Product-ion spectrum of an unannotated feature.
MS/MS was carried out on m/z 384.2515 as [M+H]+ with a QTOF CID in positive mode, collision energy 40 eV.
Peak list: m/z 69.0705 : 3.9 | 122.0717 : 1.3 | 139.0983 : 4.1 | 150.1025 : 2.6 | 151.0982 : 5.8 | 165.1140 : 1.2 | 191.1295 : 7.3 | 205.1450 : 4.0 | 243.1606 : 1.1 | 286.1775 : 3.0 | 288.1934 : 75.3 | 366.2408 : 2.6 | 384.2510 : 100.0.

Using [M+H]+, the arithmetic 384.2515 - 1.0073 gives 383.2442 Da for M.
Taking C20H29N7O from the 35 candidates at 10 ppm (+2.3 ppm error, RDBE 10).
Which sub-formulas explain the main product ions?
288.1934 C14H22N7+, loss of C6H8O
286.1775 C14H20N7+, loss of C6H10O
205.1450 C11H17N4+, loss of C9H13N3O
191.1295 C10H15N4+, loss of C10H15N3O
151.0982 C7H11N4+, loss of C13H19N3O
139.0983 C6H11N4+, loss of C14H19N3O
69.0705 C5H9+, loss of C15H21N7O
Matched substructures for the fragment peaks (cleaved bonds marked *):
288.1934 *Nc1c[nH]nc1C1CCCN(c2ccnc(N(C)C)n2)C1
286.1775 *Nc1c[nH]nc1C1CCCN(c2ccnc(N(C)C)n2)C1
205.1450 *C1CCCN(c2ccnc(N(C)C)n2)C1
139.0983 *N(*)c1ccnc(N(C)C)n1
So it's CN(C)c1nccc(N2CCCC(c3n[nH]cc3NC(=O)C3CCCC3)C2)n1, which fits C20H29N7O.
